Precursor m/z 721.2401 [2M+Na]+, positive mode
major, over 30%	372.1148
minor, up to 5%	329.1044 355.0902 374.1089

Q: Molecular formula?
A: C17H20FN3O2S
Q: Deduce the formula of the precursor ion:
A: C34H40F2N6NaO4S2+
Q: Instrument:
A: Bruker timsTOF Pro 2
Q: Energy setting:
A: 20/40/60 eV combined
Q: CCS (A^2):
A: 257.1
